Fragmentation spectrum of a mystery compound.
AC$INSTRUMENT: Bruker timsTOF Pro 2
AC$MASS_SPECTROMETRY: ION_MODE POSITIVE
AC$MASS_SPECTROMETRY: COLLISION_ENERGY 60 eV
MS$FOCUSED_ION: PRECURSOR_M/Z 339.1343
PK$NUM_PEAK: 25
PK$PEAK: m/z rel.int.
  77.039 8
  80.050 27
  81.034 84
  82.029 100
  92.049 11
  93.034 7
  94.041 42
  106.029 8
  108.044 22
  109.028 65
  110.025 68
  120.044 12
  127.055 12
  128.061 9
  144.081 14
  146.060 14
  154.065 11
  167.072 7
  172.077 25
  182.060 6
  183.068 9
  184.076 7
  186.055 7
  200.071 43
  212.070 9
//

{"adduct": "[M+H]+", "precursor_ion": "C19H19N2O4+", "formula": "C19H18N2O4", "groups": "amide; benzene ring", "smiles": "CCOc1ccc(Oc2ccccc2NC(=O)c2cc(C)no2)cc1"}
